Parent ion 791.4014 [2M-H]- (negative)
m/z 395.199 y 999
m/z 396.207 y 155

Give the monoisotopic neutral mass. 396.2049. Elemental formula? C23H28N2O4. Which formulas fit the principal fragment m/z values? 395.199 C23H27N2O4-. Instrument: Bruker timsTOF Pro 2. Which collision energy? 20 eV. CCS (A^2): 287.7.
